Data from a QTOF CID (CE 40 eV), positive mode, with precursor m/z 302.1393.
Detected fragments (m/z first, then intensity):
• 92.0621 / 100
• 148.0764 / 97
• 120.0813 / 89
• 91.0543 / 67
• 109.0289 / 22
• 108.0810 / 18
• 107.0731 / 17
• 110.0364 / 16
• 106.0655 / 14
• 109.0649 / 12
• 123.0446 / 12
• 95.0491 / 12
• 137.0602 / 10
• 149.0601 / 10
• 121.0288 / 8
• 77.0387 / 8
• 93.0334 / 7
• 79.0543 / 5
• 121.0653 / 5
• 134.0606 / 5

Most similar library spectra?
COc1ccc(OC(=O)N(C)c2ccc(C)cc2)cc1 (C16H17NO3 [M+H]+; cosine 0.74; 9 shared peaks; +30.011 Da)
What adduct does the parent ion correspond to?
[M+H]+
Which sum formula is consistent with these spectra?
C17H19NO4
Formula, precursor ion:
C17H20NO4+
Which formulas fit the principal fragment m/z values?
148.0764 C9H10NO+; 120.0813 C8H10N+; 109.0289 C6H5O2+; 92.0621 C7H8+; 91.0543 C7H7+
Please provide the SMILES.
c1cccc(OCC(=O)N(C)c2ccccc2)c1OCCO
